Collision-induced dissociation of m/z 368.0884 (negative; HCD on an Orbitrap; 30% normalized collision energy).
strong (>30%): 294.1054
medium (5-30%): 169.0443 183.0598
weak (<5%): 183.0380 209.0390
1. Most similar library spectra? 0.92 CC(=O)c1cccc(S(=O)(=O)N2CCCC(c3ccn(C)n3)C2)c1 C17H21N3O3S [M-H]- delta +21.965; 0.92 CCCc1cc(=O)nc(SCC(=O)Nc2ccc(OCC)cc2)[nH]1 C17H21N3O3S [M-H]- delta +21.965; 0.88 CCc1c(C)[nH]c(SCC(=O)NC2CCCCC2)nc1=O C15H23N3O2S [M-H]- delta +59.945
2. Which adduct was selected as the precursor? [M-H]-
3. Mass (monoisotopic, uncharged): 369.0959
4. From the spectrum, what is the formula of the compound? C16H17F2N3O3S
5. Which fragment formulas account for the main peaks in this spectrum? 209.0390 C9H9N2O2S-; 183.0598 C8H11N2OS-; 169.0443 C7H9N2OS-
6. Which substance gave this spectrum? MMP-9-IN-1
7. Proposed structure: c1(CCC)cc(=O)[nH]c(SCC(=O)Nc2ccc(OC(F)F)cc2)n1
